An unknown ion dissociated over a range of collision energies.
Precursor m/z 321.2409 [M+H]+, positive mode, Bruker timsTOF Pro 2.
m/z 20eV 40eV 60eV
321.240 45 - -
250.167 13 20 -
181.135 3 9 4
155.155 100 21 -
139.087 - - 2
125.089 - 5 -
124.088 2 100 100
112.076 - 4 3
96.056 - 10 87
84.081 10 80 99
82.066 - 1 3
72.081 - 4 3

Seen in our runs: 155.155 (C9H19N2+) tops the low-energy scan, 124.088 (C6H10N3+) tops the high-energy scan.
FRAGMENTS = 250.167 C12H20N5O+; 155.155 C9H19N2+; 124.088 C6H10N3+; 96.056 C4H6N3+; 84.081 C5H10N+
FORMULA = C16H28N6O
SMILES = c1(C)nn(CC)nc1CNC(=O)N1CCCC1CN1CCCC1
NAME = N-[(2-ethyl-5-methyl-2H-1,2,3-triazol-4-yl)methyl]-2-[(pyrrolidin-1-yl)methyl]pyrrolidine-1-carboxamide
